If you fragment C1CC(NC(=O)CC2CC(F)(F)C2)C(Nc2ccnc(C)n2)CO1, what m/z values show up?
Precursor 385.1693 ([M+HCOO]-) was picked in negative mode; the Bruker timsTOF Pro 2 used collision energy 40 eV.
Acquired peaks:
108.045	32	C6H6NO-
108.056	57	C5H6N3-
134.061	6	C8H8NO-
134.073	4	C7H8N3-
160.088	3	C9H10N3-
190.099	3	C10H12N3O-
207.125	100	C10H15N4O-
233.104	72	C11H13N4O2-
257.140	26	C14H17N4O-
299.151	20	C16H19N4O2-
319.157	18	C16H20FN4O2-
339.161	4	C16H21F2N4O2-
Ion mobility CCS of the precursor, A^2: 188.4
